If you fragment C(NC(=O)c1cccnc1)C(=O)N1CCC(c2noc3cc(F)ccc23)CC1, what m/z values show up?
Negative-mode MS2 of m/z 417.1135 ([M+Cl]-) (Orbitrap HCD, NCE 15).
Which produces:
BEGIN PEAKS
44.9976 | 22;
303.0289 | 50;
371.0155 | 20;
381.1368 | 82 [C20H18FN4O3-];
417.1129 | 100
END PEAKS
